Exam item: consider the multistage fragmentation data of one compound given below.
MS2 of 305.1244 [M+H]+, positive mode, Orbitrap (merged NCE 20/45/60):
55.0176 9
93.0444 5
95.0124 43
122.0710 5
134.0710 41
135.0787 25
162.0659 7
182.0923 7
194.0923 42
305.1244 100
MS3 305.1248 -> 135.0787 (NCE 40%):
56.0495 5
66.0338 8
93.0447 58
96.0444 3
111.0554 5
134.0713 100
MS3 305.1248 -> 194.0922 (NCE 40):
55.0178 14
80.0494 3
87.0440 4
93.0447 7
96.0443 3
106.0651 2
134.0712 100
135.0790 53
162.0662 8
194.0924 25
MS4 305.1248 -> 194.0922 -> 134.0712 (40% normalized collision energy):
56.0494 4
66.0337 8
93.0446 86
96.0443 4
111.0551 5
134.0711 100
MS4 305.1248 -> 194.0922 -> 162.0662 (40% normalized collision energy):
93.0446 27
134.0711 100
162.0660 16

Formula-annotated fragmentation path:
C14H17N4O4+ -(C7H8NO4)-> C7H9N3+
C14H17N4O4+ -(C5H5NO2)-> C9H12N3O2+ -(C2H4O2)-> C7H8N3+
C14H17N4O4+ -(C5H5NO2)-> C9H12N3O2+ -(CH4O)-> C8H8N3O+
Question: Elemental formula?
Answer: C14H16N4O4
Question: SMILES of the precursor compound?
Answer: COC(=O)C1CCc2nnc(CNC(=O)c3ccco3)n2C1
